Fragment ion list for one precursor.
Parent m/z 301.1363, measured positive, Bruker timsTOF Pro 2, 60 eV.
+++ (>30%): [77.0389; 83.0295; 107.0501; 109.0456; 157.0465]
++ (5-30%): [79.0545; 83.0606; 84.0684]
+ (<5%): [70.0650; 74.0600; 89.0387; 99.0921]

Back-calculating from [M+H]+, 301.1363 - 1.0073 yields a neutral mass of 300.1290 Da.
Taking C14H18F2N2O3 from the 36 candidates at 10 ppm (+1.6 ppm error, RDBE 6).
How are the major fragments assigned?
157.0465 C8H7F2O+, loss of C6H12N2O2
99.0921 C5H11N2+, loss of C9H8F2O3
89.0387 C7H5+, loss of C7H14F2N2O3
84.0684 C4H8N2+, loss of C10H11F2O3
83.0606 C4H7N2+, loss of C10H12F2O3
79.0545 C6H7+, loss of C8H12F2N2O3
77.0389 C6H5+, loss of C8H14F2N2O3; phenyl
Observed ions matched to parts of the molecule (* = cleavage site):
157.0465 *Cc1cccc(OC(F)F)c1
89.0387 *Cc1cccc(*)c1
84.0684 *N1CCN(*)CC1
83.0606 *N1CCN(*)CC1
Identified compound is 2-(4-{[3-(difluoromethoxy)phenyl]methyl}piperazin-1-yl)acetic acid; C14H18F2N2O3; O=C(O)CN1CCN(Cc2cccc(OC(F)F)c2)CC1
